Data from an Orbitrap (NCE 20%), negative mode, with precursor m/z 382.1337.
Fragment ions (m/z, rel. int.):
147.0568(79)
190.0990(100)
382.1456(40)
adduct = [M+Cl]-
formula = C18H22FN3O3
smiles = C(C1CC(O)C(NC(=O)CCOc2ccccc2F)C1)n1ccnc1
